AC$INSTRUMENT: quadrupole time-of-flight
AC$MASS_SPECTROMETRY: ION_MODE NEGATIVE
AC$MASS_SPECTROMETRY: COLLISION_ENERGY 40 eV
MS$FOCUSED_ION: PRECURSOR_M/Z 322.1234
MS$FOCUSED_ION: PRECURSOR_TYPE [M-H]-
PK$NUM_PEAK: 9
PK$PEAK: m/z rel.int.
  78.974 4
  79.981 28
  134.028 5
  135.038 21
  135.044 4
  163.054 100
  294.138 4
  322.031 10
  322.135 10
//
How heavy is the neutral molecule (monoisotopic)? 323.1304. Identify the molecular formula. C15H21N3O3S. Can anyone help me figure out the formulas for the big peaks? 163.054 C5H11N2O2S-; 135.038 C4H9NO2S-; 134.028 C4H8NO2S-; 79.981 H2NO2S-; 78.974 HNO2S-. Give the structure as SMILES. C(=C)(CNC(=O)N1CCCC(S(N)(=O)=O)C1)c1ccccc1.
